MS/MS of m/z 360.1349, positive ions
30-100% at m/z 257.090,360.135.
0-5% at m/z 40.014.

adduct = [M+H]+
neutral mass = 359.1279
formula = C16H20F3N3OS
rdbe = 7
smiles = n1cccc(C(F)(F)F)c1N1CCCC(C(=O)N2CCSCC2)C1
instrument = Orbitrap ID-X
collision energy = NCE 20
